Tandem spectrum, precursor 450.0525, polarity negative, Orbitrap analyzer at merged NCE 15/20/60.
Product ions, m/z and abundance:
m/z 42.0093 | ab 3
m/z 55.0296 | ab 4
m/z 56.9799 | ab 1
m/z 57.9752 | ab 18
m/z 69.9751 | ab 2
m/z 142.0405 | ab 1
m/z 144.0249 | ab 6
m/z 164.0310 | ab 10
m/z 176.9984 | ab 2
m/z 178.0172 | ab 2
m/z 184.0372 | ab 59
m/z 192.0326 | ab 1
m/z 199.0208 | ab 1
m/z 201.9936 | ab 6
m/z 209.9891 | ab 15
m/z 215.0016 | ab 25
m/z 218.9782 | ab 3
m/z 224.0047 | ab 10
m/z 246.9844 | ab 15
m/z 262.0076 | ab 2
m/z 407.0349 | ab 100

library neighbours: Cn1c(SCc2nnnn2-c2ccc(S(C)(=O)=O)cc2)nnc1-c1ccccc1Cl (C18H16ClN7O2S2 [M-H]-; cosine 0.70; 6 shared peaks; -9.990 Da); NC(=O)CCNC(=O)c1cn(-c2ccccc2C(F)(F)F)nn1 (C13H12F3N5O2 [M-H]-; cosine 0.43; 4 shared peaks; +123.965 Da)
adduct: [M-H]-
neutral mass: 451.0594
candidate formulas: C18H13ClF3N7S (+0.9 ppm), C13H22FNO11S2 (-4.6 ppm), C11H19ClFN5O9S (+4.8 ppm); 177 CHNOPSFCl formulas within 5 ppm
formula: C18H13ClF3N7S
fragments: 224.0047 C9H7ClN3S-, 218.9782 C10H4ClN2S-, 209.9891 C8H5ClN3S-
smiles: Cn1c(SCc2nnnn2-c2ccc(C(F)(F)F)cc2)nnc1-c1ccccc1Cl
